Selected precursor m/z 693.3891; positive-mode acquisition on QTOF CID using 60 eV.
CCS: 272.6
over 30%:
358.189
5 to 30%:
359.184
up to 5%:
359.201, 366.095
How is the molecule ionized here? [2M+Na]+. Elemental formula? C21H25N3O. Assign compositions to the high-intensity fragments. 358.189 C21H25N3NaO+.
